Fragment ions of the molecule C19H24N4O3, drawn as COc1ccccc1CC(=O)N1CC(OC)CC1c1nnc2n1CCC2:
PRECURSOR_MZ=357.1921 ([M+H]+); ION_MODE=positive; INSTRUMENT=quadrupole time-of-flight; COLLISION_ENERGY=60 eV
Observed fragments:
MAJOR [>30%]: 110.0719 [C5H8N3+]; 91.0547 [C7H7+]
MODERATE [5-30%]: 100.0760 [C5H10NO+]; 121.0657 [C8H9O+]; 68.0499 [C4H6N+]; 82.0402 [C3H4N3+]
MINOR [<5%]: 93.0704 [C7H9+]; 160.0877 [C9H10N3+]
